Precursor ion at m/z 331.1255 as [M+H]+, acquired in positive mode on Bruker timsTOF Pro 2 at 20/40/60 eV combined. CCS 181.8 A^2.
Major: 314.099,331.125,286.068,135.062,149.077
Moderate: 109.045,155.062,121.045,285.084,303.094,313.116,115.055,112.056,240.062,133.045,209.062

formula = C18H16F2N2O2
smiles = NC(=O)c1cc(NC(=O)C2(c3cccc(F)c3)CCC2)ccc1F
name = 2-fluoro-5-[1-(3-fluorophenyl)cyclobutaneamido]benzamide
